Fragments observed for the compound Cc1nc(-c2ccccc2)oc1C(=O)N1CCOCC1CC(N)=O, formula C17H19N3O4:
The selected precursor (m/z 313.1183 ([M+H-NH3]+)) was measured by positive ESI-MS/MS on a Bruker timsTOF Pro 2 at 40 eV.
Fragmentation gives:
strong (>30%): 130.066 [C9H8N+] 158.061 [C10H8NO+]
medium (5-30%): 186.056 [C11H8NO2+]
weak (<5%): 104.050
CCS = 170.7
